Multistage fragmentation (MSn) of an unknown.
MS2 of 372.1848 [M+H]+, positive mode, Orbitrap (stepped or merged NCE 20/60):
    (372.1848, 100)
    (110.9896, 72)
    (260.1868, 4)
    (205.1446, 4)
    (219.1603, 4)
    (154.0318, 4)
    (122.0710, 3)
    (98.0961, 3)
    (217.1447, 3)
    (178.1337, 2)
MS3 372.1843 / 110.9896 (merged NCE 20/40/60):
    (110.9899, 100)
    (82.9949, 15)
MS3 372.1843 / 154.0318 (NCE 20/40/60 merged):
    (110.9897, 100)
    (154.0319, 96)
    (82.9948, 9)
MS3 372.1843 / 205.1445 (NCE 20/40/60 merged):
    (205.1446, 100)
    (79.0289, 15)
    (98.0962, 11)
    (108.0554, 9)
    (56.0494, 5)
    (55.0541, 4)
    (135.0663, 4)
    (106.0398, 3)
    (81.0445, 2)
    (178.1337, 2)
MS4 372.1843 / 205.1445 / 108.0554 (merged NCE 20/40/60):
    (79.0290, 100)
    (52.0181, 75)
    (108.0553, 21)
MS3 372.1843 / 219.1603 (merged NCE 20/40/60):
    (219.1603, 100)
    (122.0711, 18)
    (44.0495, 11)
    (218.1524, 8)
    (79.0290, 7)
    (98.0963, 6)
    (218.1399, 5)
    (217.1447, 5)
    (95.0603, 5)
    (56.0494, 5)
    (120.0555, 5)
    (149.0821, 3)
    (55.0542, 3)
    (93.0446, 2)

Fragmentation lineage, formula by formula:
C19H26N5OS+, minus C14H23N5 gives C5H3OS+
C19H26N5OS+, minus C12H18N4 gives C7H8NOS+
C19H26N5OS+, minus C8H9NOS gives C11H17N4+, minus C6H11N gives C5H6N3+
C19H26N5OS+, minus C7H7NOS gives C12H19N4+
1. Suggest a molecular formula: C19H25N5OS
2. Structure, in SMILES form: CC1CCN(c2ccc(N3CCN(C(=O)c4cccs4)CC3)nn2)CC1
